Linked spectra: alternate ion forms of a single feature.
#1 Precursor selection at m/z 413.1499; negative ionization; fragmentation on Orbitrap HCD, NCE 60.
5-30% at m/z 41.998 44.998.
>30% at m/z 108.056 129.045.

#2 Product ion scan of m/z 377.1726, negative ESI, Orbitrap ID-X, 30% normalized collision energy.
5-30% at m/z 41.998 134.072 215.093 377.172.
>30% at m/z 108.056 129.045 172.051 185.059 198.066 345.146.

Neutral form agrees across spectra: 378.1805 from 413.1499 as [M+Cl]-; 378.1799 from 377.1726 as [M-H]-.
What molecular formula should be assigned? C20H22N6O2
Major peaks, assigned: from the [M+Cl]- precursor, 129.045 C8H5N2-, 108.056 C5H6N3-, 41.998 CNO-
Structure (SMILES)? COC1CC(CNC(=O)c2cnc3cnccc3c2)N(c2cc(C)ncn2)C1
